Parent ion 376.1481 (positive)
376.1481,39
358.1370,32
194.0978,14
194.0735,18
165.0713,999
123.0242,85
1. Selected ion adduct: [M+H]+
2. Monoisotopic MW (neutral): 375.1401
3. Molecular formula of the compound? C21H23ClFNO2
4. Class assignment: Carbonyl compounds
5. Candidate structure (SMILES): O=C(CCCN1CCC(O)(c2ccc(Cl)cc2)CC1)c1ccc(F)cc1
6. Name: haloperidol
7. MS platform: Orbitrap ID-X
8. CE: NCE 30%
